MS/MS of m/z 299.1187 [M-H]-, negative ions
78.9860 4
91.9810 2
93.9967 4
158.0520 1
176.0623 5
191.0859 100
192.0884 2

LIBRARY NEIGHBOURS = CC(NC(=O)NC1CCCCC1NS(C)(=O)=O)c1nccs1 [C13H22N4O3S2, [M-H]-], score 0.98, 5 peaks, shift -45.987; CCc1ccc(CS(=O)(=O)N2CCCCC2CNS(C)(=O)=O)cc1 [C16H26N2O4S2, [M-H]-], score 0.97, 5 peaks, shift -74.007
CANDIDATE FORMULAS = C12H20N4O3S (+1.2 ppm), C14H21ClN2O3 (+6.4 ppm), C8H22ClN6O2P (+9.8 ppm); 36 CHNOPSFCl formulas within 10 ppm
FORMULA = C12H20N4O3S
FRAGMENTS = 191.0859 C7H15N2O2S-, 176.0623 C6H12N2O2S-, 93.9967 CH4NO2S-
SMILES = CS(=O)(=O)NCC1CCCN(C(=O)Cn2cccn2)C1
INSTRUMENT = Bruker timsTOF Pro 2
COLLISION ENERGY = 40 eV
CCS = 167.4
